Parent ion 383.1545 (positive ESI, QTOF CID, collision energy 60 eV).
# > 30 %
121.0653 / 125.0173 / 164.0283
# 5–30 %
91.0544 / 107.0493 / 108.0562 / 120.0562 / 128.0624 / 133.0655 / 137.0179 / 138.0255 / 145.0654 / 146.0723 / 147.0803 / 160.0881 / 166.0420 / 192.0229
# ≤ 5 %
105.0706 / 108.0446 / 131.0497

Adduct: [M+H]+
Neutral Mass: 382.1463
Precursor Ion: C20H23N4O2S+
Fragments: 164.0283 C7H6N3S+, 125.0173 C5H5N2S+, 121.0653 C8H9O+
Diagnostic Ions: 91.0544 = benzyl/tropylium
Formula: C20H22N4O2S
Rdbe: 12
Groups: amide, methoxy, benzene ring, piperidine, pyrazole, thiazole
Smiles: C(=O)(c1cnc(-c2cnn(C)c2)s1)N1CCC(c2cccc(OC)c2)CC1
